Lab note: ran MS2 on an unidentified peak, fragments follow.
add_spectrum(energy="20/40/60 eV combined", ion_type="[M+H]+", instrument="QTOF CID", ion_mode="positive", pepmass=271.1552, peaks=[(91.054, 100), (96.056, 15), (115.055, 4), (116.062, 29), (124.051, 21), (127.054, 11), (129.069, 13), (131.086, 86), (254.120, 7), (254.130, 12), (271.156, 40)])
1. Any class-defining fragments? 91.054 = benzyl/tropylium
2. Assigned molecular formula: C15H18N4O
3. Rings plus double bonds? 9
4. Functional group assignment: amide, benzene ring
5. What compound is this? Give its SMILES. O=C(CCc1nnc[nH]1)NC(c1ccccc1)C1CC1
